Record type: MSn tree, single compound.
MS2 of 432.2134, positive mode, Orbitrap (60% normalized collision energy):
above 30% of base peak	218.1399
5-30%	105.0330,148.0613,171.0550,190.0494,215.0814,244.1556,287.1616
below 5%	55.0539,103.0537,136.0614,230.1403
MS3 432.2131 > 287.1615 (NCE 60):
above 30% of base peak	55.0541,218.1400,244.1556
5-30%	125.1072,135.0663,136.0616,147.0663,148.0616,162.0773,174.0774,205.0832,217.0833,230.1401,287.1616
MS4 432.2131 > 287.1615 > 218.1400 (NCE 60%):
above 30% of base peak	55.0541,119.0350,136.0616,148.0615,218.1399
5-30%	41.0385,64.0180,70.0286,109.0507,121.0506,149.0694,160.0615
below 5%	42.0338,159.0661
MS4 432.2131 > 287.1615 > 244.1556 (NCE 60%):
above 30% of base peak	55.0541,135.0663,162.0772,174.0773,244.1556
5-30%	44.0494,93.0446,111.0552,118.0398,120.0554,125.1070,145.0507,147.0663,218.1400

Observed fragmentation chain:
C23H26N7O2+ -(C9H7NO)-> C14H19N6O+ -(C3H3NO)-> C11H16N5+
C23H26N7O2+ -(C9H7NO)-> C14H19N6O+ -(CHNO)-> C13H18N5+
Adduct	[M+H]+
Formula	C23H25N7O2
Smiles	O=C(NCCn1ncc2c(N3CCCCCC3)ncnc21)c1cc(-c2ccccc2)on1
